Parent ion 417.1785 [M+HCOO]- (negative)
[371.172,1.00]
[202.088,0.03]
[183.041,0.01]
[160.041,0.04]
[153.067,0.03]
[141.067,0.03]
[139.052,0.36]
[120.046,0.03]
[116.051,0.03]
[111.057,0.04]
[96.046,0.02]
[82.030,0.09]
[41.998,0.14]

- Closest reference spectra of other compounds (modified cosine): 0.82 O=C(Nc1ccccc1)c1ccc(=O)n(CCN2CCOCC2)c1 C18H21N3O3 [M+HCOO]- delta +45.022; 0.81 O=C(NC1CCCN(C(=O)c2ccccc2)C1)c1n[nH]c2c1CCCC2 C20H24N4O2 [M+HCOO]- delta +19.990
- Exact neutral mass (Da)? 372.1798
- Proposed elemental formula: C19H24N4O4
- Write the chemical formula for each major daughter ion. 371.172 C19H23N4O4-, 160.041 C9H6NO2-, 139.052 C6H7N2O2-, 111.057 C5H7N2O-, 41.998 CNO-
- Key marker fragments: 41.998 = cyanate
- Please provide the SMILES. Cn1c(=O)cc(CNC(=O)C(NC(=O)c2ccccc2)C(C)C)n(C)c1=O
- Instrument: Orbitrap ID-X
- Which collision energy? stepped or merged NCE 15/20/60
